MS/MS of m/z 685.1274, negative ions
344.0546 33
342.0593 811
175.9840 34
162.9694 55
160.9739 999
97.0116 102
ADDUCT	[2M-H]-
NEUTRAL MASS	343.0660
FORMULA	C13H17N3O4S2
FRAGMENTS	160.9739 C5H5O2S2-; 97.0116 C5H5S-
SMILES	Cc1ccsc1S(=O)(=O)NC(C(=O)O)c1c(C)nn(C)c1C
INSTRUMENT	Bruker timsTOF Pro 2
COLLISION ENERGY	40 eV
CCS	238.6
